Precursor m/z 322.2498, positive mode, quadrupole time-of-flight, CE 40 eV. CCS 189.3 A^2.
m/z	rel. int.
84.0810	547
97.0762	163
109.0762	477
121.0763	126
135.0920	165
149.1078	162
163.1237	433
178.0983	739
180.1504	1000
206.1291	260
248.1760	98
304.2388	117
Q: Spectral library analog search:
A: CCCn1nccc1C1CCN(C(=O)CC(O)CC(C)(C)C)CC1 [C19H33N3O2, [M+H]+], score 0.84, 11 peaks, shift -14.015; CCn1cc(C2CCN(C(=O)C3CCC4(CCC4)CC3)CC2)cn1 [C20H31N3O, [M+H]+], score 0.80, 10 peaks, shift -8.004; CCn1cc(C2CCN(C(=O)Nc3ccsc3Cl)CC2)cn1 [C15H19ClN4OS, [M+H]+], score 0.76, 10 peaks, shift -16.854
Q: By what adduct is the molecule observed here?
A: [M+H]+
Q: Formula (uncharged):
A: C18H31N3O2
Q: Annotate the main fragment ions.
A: 206.1291 C11H16N3O+, 180.1504 C10H18N3+, 178.0983 C9H12N3O+, 163.1237 C10H15N2+, 135.0920 C8H11N2+, 109.0762 C6H9N2+, 97.0762 C5H9N2+, 84.0810 C5H10N+
Q: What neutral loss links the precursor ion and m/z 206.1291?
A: C7H16O
Q: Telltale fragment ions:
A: 84.0810 = tetrahydropyridinium (piperidine type)
Q: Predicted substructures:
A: amide; alcohol; piperidine; pyrazole
Q: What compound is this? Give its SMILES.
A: CCn1cc(C2CCN(C(=O)CC(O)CC(C)(C)C)CC2)cn1
